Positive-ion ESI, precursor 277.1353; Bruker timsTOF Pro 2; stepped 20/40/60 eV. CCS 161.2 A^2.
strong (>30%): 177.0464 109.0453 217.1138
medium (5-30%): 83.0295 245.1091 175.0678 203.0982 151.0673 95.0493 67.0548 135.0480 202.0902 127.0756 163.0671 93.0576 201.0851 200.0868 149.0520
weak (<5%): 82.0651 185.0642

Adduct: [M+H]+
Precursor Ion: C15H18FN2O2+
Fragments: 245.1091 C14H14FN2O+; 217.1138 C13H14FN2+; 203.0982 C12H12FN2+; 177.0464 C9H6FN2O+; 175.0678 C10H8FN2+; 151.0673 C8H8FN2+; 109.0453 C7H6F+; 67.0548 C5H7+
Neutral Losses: CH4O (methanol) to 245.1091; C3H6O2 (C3H6O2 (methyl acetate or propionic acid)) to 203.0982
Diagnostic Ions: 109.0453 = fluorobenzyl
Formula: C15H17FN2O2
Rdbe: 8
Groups: methoxy, benzene ring, aryl fluoride
Smiles: COCC1(Cc2nc(-c3cc(C)cc(F)c3)no2)CC1
